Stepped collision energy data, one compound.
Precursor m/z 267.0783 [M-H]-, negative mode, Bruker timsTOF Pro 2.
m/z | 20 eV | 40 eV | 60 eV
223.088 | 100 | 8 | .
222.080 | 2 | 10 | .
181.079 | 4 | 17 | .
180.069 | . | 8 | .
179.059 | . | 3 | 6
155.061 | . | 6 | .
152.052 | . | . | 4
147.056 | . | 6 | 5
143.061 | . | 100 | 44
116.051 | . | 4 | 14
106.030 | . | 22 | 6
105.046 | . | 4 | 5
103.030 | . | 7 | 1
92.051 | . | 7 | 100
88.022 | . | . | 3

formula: C15H12N2O3
smiles: Cc1ccc(-c2nn(-c3ccccc3)cc2C(=O)O)o1
